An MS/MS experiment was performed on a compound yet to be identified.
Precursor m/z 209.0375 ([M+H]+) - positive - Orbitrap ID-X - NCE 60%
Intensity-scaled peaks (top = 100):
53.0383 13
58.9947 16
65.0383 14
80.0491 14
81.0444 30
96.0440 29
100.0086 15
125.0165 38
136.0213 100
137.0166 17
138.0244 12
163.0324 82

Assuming [M+H]+, what neutral mass results? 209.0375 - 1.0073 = 208.0302 Da.
There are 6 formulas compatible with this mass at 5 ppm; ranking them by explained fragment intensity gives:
C9H8N2O2S -2.0 ppm, 100%
C6H6F2N2O4 +3.2 ppm, 26%
C8H10ClFO3 -0.1 ppm, 17%
C7H10FO4P +0.7 ppm, 7%
C9H5F5 -4.4 ppm, 7%
Discriminating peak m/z 163.0324: C9H8N2O2S explains as C8H7N2S+; C6H6F2N2O4 has no candidate.
Record: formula C9H8N2O2S; mass accuracy -2.0 ppm; RDBE 7; chosen by fragment support.
Explaining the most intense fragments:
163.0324 C8H7N2S+, loss of formic acid (or H2O + CO) (CH2O2)
138.0244 C6H6N2S+, loss of C3H3O2
137.0166 C6H5N2S+, loss of C3H4O2
125.0165 C5H5N2S+, loss of C4H4O2
Rough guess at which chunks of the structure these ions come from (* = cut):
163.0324 *c1c(C2CC2)nc2sccn12
125.0165 *c1nc2sccn2c1*
Taken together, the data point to O=C(O)c1c(C2CC2)nc2sccn12 (C9H8N2O2S).
